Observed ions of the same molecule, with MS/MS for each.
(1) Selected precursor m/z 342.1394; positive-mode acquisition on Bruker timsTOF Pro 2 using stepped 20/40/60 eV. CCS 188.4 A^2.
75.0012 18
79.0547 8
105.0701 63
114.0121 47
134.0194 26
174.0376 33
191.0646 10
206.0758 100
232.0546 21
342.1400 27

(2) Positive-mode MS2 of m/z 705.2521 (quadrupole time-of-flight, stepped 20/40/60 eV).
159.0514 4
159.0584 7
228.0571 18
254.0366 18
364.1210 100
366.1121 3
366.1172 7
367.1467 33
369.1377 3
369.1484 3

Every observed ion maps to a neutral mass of 341.1321 from 342.1394 as [M+H]+, 341.1314 from 705.2521 as [2M+Na]+.
{"formula": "C17H19N5OS", "fragments": "from the [2M+Na]+ precursor, 364.1210 C17H19N5NaOS+, 254.0366 C11H9N3NaOS+, 228.0571 C10H11N3NaS+, 159.0514 C7H8N2NaO+", "smiles": "Cc1ccc(Cc2nnc(NC(=O)NC3CCCC3C#N)s2)cc1"}
